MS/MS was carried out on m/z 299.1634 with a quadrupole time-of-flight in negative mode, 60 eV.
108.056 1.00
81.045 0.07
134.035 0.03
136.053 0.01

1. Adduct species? [M-H]-
2. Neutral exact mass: 300.1699
3. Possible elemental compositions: C14H24F4O2 (-1.9 ppm), C15H20N6O (+2.7 ppm), C19H24O3 (-6.2 ppm), C14H27F3OS (-9.3 ppm); 21 CHNOPSFCl formulas within 10 ppm
4. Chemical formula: C15H20N6O
5. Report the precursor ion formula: C15H19N6O-
6. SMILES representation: c1(C(=O)N2CCCC2Cn2cc(C3CC3)nn2)cc(C)n[nH]1
7. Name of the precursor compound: 4-cyclopropyl-1-{[(2S)-1-(3-methyl-1H-pyrazole-5-carbonyl)pyrrolidin-2-yl]methyl}-1H-1,2,3-triazole
